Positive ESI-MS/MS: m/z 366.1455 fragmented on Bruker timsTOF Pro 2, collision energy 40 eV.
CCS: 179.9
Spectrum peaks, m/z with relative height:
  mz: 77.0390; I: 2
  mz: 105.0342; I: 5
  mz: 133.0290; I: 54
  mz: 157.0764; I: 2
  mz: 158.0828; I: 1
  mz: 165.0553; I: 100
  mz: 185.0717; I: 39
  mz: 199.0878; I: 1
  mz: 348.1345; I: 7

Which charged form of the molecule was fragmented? [M+H]+. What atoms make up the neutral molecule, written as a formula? C20H19N3O4. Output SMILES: COc1ccc(CNC(=O)c2ccc(-n3nccc3C)cc2)cc1C(=O)O. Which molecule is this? 2-methoxy-5-({[4-(5-methyl-1H-pyrazol-1-yl)phenyl]formamido}methyl)benzoic acid.
